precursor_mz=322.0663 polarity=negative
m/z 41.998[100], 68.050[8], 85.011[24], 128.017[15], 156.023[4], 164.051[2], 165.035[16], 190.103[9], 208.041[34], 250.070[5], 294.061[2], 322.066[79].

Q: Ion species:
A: [M-H]-
Q: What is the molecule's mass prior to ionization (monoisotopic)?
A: 323.0740
Q: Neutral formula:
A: C14H14FN3O3S
Q: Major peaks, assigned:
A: 156.023 C5H6N3OS-; 41.998 CNO-
Q: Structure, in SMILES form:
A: CCc1nnsc1C(=O)NC(CC(=O)O)c1ccc(F)cc1
Q: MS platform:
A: Orbitrap ID-X
Q: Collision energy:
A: NCE 20
